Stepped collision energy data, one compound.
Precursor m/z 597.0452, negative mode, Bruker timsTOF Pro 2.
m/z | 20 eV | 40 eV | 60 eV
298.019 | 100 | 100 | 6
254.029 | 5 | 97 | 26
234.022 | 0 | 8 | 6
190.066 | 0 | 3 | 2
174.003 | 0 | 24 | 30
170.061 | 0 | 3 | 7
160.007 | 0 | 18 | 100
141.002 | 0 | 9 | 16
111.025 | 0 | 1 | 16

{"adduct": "[2M-H]-", "fragments": "298.019 C12H9FNO5S-; 254.029 C11H9FNO3S-; 174.003 C6H5FNO2S-; 141.002 C6H5O2S-; 111.025 C6H4FO-", "formula": "C12H10FNO5S", "smiles": "O=C(O)c1ccc(F)c(S(=O)(=O)NCc2ccco2)c1"}
